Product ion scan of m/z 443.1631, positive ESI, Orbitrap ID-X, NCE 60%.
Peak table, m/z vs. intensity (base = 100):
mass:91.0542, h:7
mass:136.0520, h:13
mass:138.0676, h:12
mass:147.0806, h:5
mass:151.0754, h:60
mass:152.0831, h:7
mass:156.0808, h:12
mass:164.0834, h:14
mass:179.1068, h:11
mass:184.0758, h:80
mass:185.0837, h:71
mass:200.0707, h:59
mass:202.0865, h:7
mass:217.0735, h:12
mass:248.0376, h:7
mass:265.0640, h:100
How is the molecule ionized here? [M+H]+. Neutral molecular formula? C23H26N2O5S. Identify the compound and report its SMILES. COc1ccc(CC(C)NS(=O)(=O)c2cc3c4c(c2)c(C)cc(=O)n4CC3)cc1OC.
